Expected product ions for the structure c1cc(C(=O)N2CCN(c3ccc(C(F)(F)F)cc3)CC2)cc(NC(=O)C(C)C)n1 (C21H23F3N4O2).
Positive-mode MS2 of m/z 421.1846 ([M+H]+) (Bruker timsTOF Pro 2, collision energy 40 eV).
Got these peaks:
mz;Rel. Int.;Annotation
191.0822;286;C10H11N2O2+
260.1398;131;C14H18N3O2+
291.1249;81;
311.1308;1000;C17H16FN4O+
331.1370;395;C17H17F2N4O+
334.1168;118;C17H15F3N3O+
351.1436;92;C17H18F3N4O+
401.1788;300;C21H23F2N4O2+
Collision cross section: 190.1
